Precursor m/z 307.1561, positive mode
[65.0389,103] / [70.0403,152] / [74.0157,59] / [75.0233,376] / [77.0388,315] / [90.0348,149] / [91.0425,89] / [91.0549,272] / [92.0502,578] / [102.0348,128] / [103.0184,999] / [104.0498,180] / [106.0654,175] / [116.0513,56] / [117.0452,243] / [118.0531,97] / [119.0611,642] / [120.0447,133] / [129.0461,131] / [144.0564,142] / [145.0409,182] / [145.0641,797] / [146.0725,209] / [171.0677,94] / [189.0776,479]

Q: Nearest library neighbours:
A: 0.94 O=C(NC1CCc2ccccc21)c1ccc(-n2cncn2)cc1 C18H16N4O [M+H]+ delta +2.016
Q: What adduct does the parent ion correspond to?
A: [M+H]+
Q: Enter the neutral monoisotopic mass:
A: 306.1481
Q: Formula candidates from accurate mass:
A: C18H18N4O (+2.5 ppm), C10H19F5N4O (+3.0 ppm), C11H15FN10 (+7.5 ppm); 28 CHNOPSFCl formulas within 10 ppm
Q: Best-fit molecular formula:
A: C18H18N4O
Q: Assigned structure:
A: c1(C(=O)NC(C)c2ccccc2C)ccc(-n2cncn2)cc1
Q: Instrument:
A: Bruker timsTOF Pro 2
Q: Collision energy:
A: 60 eV
Q: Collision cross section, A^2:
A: 192.0
